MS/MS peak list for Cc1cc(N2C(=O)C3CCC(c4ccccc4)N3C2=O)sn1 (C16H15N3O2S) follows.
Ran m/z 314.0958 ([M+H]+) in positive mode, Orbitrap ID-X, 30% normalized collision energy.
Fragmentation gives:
115.032   3 C4H7N2S+; 129.069   9 C10H9+; 141.011   63 C5H5N2OS+; 146.096   100 C10H12N+; 197.025   3 C7H7N3O2S+; 314.096   10 C16H16N3O2S+
